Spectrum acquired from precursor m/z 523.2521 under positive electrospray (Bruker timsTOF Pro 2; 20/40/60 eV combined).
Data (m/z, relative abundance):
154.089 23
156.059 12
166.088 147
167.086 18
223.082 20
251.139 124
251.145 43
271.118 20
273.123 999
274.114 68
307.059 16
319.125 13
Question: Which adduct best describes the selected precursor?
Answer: [2M+Na]+
Question: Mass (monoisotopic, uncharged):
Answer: 250.1317
Question: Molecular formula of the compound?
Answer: C13H18N2O3
Question: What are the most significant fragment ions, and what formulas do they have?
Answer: 166.088 C9H12NO2+
Question: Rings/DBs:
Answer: 6
Question: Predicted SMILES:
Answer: CNC1CCN(c2cc(OC)cc(OC)c2)C1=O
